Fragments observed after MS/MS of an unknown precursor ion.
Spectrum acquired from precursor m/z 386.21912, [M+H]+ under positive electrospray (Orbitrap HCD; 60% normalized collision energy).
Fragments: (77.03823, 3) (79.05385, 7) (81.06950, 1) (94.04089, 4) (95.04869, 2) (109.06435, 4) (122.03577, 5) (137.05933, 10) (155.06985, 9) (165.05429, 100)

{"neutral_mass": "385.2114", "diagnostic_ions": "77.03823 = phenyl", "formula": "C20H27N5O3", "smiles": "CCNc1cc(C)nc(N2CCN(C(=O)c3ccc(OC)c(OC)c3)CC2)n1"}
